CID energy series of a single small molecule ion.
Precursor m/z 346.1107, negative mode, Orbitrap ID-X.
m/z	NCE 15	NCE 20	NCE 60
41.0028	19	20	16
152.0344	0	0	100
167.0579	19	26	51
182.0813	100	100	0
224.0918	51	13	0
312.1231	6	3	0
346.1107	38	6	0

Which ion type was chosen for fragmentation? [M-H]-
Which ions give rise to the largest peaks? 224.0918 C11H14NO4-, 182.0813 C9H12NO3-, 41.0028 C2HO-
Suggest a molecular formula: C18H21NO4S
2D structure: COc1cc(NC(=O)CSCc2ccccc2)cc(OC)c1OC
